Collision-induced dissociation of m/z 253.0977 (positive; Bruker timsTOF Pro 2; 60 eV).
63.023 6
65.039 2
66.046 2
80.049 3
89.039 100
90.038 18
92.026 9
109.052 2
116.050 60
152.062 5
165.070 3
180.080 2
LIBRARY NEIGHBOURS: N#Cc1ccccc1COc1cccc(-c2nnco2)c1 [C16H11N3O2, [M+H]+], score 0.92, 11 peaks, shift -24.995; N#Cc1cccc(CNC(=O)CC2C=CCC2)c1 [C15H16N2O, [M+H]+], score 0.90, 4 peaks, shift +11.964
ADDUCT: [M+H]+
NEUTRAL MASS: 252.0899
CANDIDATE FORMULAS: C6H14FN6O2P (+1.7 ppm), C15H12N2O2 (+2.2 ppm), C7H13F5N2O2 (+2.8 ppm), C13H17O3P (-4.4 ppm), C7H17ClN6S (-7.8 ppm); 19 CHNOPSFCl formulas within 10 ppm
FORMULA: C15H12N2O2
PRECURSOR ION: C15H13N2O2+
FRAGMENTS: 152.062 C12H8+, 116.050 C8H6N+, 92.026 C6H4O+, 89.039 C7H5+, 63.023 C5H3+
SMILES: N#Cc1ccccc1COc1ccc(C(N)=O)cc1
